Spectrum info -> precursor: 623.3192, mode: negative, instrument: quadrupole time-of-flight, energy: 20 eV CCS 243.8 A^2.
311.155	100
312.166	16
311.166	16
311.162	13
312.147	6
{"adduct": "[2M-H]-", "formula": "C14H24N4O2S", "precursor_ion": "C28H47N8O4S2-"}
